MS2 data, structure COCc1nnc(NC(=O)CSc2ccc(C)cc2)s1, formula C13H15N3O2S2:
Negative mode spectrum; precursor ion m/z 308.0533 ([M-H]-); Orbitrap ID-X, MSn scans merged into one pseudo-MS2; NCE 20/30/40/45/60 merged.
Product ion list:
high [>30%]:
205.0437; 308.0523 [C13H14N3O2S2-]; 123.0273 [C7H7S-]
mid [5-30%]:
144.0231 [C4H6N3OS-]; 57.9754 [CNS-]; 163.0221 [C9H7OS-]; 41.0143; 131.0614; 40.0065; 71.9675 [C2OS-]; 72.9864; 41.9983 [CNO-]; 82.0170
low [<5%]:
122.0195 [C7H6S-]
